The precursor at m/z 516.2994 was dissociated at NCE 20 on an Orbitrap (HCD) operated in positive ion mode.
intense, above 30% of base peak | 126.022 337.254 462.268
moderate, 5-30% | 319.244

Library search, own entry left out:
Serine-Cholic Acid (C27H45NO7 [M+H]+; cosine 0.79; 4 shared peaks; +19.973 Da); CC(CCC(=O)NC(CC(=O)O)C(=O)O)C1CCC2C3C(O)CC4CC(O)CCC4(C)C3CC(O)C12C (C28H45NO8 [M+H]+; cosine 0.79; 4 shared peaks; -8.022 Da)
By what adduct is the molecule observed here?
[M+H]+
Elemental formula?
C26H45NO7S
Q: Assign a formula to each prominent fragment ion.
462.268 C26H40NO4S+, 337.254 C24H33O+, 126.022 C2H8NO3S+
Assigned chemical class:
Lipids and lipid-like molecules / Steroids and steroid derivatives
Which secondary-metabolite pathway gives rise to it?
Terpenoids; Steroids; Cholane steroids
Predicted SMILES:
CC(CCC(=O)NCCS(=O)(=O)O)C1CCC2C3C(O)CC4CC(O)CCC4(C)C3CC(O)C12C
Reference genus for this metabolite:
Homo
